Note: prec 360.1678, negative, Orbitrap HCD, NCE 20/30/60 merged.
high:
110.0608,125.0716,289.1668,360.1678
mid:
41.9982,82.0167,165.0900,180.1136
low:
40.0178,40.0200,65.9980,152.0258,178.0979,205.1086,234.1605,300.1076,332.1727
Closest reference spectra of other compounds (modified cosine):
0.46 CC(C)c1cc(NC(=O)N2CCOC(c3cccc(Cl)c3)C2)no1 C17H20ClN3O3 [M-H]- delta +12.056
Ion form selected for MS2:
[M-H]-
What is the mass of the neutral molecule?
361.1750
Molecular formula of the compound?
C17H23N5O4
Can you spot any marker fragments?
41.9982 = cyanate
How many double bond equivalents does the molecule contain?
9
What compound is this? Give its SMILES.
CC(C)c1cc(NC(=O)C(=O)Nc2cc(C3CCCOC3)nn2C)no1
